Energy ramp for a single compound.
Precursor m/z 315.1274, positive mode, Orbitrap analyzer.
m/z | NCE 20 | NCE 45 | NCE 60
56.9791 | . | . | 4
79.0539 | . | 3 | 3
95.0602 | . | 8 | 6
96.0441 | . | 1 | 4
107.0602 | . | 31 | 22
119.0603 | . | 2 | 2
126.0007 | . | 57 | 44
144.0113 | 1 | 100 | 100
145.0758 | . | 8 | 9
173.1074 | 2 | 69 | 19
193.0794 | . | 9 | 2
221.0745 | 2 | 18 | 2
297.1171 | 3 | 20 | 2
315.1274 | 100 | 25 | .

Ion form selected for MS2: [M+H]+. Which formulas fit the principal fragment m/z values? 297.1171 C16H17N4S+, 221.0745 C11H13N2OS+, 173.1074 C11H13N2+, 126.0007 C5H4NOS+, 107.0602 C6H7N2+. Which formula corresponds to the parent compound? C16H18N4OS. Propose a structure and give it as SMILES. Cc1nc(C(=O)N2CCC3CN(c4ccccn4)CC32)cs1.
